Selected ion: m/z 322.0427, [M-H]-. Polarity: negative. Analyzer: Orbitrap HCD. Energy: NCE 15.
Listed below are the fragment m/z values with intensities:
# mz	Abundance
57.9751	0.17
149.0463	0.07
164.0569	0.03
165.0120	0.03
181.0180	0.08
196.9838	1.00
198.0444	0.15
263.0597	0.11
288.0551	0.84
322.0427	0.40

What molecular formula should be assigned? C12H13N5O2S2
Product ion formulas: 198.0444 C6H8N5OS-; 196.9838 C7H5N2OS2-; 181.0180 C6H5N4OS-; 57.9751 CNS-
Contained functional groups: amide, thiophene, pyrazole
Structure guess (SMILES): Cn1nccc1C(=O)NC(=S)NNC(=O)Cc1cccs1
